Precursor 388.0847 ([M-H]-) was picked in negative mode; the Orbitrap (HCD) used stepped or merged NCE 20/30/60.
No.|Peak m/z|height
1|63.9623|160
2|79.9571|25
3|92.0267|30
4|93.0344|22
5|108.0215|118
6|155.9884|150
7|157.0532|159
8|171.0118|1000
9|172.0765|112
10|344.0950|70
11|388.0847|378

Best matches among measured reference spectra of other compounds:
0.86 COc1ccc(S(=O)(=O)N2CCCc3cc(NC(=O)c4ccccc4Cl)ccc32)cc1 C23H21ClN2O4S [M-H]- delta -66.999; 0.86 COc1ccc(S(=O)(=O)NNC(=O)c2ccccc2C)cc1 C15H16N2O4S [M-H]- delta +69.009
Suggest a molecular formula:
C19H19NO6S
Assigned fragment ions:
344.0950 C18H18NO4S-, 172.0765 C11H10NO-, 171.0118 C7H7O3S-, 155.9884 C6H4O3S-, 63.9623 O2S-
What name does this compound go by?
Indeglitazar
Structure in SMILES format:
COc1ccc(S(=O)(=O)n2cc(CCC(=O)O)c3cc(OC)ccc32)cc1
